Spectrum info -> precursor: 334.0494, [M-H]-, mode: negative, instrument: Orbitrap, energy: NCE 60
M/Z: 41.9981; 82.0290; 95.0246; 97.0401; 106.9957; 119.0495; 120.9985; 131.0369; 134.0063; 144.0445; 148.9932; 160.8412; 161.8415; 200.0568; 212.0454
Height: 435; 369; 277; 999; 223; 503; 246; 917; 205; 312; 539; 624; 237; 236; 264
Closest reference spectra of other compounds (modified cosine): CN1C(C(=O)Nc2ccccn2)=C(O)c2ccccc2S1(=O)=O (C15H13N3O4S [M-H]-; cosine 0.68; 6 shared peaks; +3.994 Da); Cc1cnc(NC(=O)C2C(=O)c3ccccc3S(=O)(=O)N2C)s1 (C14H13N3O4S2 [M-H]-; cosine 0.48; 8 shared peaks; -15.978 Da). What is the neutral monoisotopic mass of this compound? 335.0576. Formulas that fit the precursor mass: C8H16Cl2FN5O4 (+1.0 ppm), C9H11ClF5N5O (-1.6 ppm), C14H13N3O5S (-2.7 ppm), C9H12Cl2FN9 (-3.0 ppm); 45 CHNOPSFCl formulas within 5 ppm. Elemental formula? C14H13N3O5S. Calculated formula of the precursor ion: C14H12N3O5S-. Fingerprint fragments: 41.9981 = cyanate. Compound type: Organoheterocyclic compounds / Benzothiazines. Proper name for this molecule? isoxicam. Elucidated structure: N(C(=O)C1=C(O)c2ccccc2S(=O)(=O)N1C)c1cc(C)on1.
